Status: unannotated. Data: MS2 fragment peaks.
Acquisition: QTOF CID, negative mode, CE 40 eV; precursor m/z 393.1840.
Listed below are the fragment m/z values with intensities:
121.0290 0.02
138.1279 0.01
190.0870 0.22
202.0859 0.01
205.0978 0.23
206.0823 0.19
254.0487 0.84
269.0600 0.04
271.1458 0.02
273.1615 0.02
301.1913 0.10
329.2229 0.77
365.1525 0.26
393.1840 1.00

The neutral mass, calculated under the [M-H]- assumption, is 393.1840 + 1.0073 = 394.1913 Da.
Mass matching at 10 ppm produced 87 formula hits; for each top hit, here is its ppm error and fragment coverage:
C15H30F4N2O3S -0.1 ppm, 80%
C20H30N2O4S -3.4 ppm, 99%
C18H24F2N6O2 -4.1 ppm, 72%
C20H30N2O4S accounts for the largest share of fragment intensity and is selected (-3.4 ppm, RDBE 7).
What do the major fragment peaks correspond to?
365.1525 C18H25N2O4S-, loss of ethylene (C2H4)
269.0600 C11H13N2O4S-, loss of C9H16
254.0487 C11H12NO4S-, loss of C9H17N
190.0870 C11H12NO2-, loss of C9H17NO2S
Name: N-(1-cyclobutylpentyl)-4-(morpholine-4-carbonyl)benzene-1-sulfonamide; Formula: C20H30N2O4S; SMILES: CCCCC(NS(=O)(=O)c1ccc(C(=O)N2CCOCC2)cc1)C1CCC1
